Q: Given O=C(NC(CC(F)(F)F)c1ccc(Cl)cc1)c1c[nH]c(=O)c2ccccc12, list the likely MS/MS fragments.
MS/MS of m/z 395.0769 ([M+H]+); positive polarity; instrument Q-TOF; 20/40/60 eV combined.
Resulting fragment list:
89.0385 (5, C7H5+), 116.0497 (6, C8H6N+), 128.0501 (30), 143.0063 (25), 144.0449 (11, C9H6NO+), 145.0527 (15), 146.0596 (12, C9H8NO+), 172.0401 (29, C10H6NO2+), 189.0664 (32, C10H9N2O2+), 207.0185 (13, C9H7ClF3+), 395.0774 (100, C19H15ClF3N2O2+)
